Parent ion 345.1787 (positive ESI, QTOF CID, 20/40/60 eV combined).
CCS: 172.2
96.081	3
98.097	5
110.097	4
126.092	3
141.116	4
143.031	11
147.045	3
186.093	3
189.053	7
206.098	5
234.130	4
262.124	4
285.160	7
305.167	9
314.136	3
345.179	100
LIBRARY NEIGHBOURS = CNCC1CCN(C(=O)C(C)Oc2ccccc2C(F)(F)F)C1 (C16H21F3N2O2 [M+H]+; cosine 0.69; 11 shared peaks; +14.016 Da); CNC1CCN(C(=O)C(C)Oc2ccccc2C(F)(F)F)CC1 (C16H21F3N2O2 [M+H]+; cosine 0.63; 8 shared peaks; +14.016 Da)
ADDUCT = [M+H]+
CANDIDATE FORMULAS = C17H23F3N2O2 (+0.8 ppm), C10H23F3N8S (-1.2 ppm), C17H26F2N2OS (-5.7 ppm), C9H25ClN8O4 (+7.8 ppm), C15H22F6N2 (+7.9 ppm); 49 CHNOPSFCl formulas within 10 ppm
FORMULA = C17H23F3N2O2
RDBE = 6
NAME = 1-{3-[(methylamino)methyl]piperidin-1-yl}-2-[2-(trifluoromethyl)phenoxy]propan-1-one
SMILES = CNCC1CCCN(C(=O)C(C)Oc2ccccc2C(F)(F)F)C1
